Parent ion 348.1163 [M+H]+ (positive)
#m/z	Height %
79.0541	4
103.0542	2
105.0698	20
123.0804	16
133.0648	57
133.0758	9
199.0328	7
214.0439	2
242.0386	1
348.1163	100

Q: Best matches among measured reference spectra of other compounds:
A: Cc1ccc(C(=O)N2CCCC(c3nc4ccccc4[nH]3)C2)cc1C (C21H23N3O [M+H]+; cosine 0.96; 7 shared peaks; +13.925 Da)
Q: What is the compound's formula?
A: C20H17N3OS
Q: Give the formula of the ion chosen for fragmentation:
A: C20H18N3OS+
Q: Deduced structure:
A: Cc1ccc(C(=O)Nc2cccc(-c3cn4ccsc4n3)c2)cc1C
Q: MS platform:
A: Orbitrap ID-X
Q: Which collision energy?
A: stepped or merged NCE 20/45/60
